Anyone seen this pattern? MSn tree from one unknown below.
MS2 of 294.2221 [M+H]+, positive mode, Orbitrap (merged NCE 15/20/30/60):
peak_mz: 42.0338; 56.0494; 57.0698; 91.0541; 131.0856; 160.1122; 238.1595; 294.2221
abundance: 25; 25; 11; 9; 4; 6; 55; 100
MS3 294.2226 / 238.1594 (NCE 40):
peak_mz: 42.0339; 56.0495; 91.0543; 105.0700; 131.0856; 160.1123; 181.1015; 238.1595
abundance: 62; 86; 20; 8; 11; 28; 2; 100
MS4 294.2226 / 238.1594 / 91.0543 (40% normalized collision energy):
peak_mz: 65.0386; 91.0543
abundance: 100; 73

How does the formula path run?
C21H28N+, minus C4H8 gives C17H20N+, minus C10H13N gives C7H7+
Formula: C21H27N
Class: Benzenoids > Benzene and substituted derivatives > Diphenylmethanes
Smiles: c1(C2(c3ccccc3)CCN(C(C)(C)C)CC2)ccccc1
Name: Budipine
